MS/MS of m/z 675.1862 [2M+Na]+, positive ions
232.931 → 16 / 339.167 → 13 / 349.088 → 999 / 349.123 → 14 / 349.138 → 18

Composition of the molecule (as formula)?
C17H12F2N4O
Determine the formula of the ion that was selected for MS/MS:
C34H24F4N8NaO2+
Which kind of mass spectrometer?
Bruker timsTOF Pro 2
Collision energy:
60 eV
Collision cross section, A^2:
232.8
